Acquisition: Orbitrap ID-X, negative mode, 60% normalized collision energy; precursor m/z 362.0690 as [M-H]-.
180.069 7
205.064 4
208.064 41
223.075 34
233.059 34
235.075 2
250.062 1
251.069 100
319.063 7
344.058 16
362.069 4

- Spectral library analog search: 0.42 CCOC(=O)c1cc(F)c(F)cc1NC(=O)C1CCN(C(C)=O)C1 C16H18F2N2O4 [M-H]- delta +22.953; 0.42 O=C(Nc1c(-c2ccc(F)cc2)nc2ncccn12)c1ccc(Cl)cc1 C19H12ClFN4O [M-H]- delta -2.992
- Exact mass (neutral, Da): 363.0775
- what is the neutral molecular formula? C20H14ClN3O2
- Fragment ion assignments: 344.058 C20H11ClN3O-; 319.063 C19H12ClN2O-; 251.069 C14H9N3O2-; 223.075 C13H9N3O-; 205.064 C13H7N3-; 180.069 C12H8N2-
- To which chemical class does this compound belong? Organoheterocyclic compounds > Benzimidazoles > Phenylbenzimidazoles
- Write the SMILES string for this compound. NC(=O)c1ccc2nc(-c3ccc(Oc4ccc(Cl)cc4)cc3)[nH]c2c1
